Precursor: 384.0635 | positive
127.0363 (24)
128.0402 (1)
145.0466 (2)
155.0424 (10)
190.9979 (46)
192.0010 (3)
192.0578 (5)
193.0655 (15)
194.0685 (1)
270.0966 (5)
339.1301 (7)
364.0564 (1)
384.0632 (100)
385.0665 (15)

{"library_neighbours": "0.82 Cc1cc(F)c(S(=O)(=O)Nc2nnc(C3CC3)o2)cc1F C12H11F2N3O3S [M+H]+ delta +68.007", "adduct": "[M+H]+", "formula": "C16H12F3N3O3S", "smiles": "Cc1ccc(F)cc1-c1nnc(NS(=O)(=O)c2cccc(C(F)F)c2)o1", "instrument": "Bruker timsTOF Pro 2", "collision_energy": "20 eV", "ccs": "187.4"}
